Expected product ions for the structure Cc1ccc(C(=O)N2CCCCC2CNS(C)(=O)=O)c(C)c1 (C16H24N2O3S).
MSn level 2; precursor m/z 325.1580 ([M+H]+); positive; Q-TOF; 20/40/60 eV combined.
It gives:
> (77.0384, 7)
> (79.0542, 8)
> (103.0544, 6)
> (105.0701, 37)
> (133.0652, 100)
> (325.1580, 3)
Collision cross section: 171.6
